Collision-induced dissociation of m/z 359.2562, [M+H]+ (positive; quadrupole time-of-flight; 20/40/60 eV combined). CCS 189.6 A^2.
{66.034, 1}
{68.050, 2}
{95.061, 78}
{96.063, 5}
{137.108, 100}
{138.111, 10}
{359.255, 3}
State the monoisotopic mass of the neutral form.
358.2481
Molecular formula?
C19H30N6O
Assign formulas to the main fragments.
137.108 C8H13N2+, 95.061 C5H7N2+
Double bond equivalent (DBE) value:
8
Molecular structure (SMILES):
CCN1C(=O)CC(CNCc2cn(C(C)C)nc2C)C1c1nccn1C
